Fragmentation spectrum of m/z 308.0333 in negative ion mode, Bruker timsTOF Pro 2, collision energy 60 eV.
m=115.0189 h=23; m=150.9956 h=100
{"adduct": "[M-H]-", "formula": "C14H12ClNO5", "smiles": "O=C(O)C1COCCN1C(=O)c1cc2cc(Cl)ccc2o1"}
